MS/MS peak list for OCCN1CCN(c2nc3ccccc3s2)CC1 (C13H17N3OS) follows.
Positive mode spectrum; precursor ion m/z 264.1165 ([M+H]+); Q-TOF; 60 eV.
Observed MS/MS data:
109.0110:100 136.0218:47 150.0378:25 117.0578:16 134.0058:14 135.0142:13 163.0324:12 124.0217:11 177.0488:11 150.0248:10 151.0332:10 175.0326:8 108.0027:8 80.0495:7 149.0297:7 65.0384:6
Collision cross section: 160.2
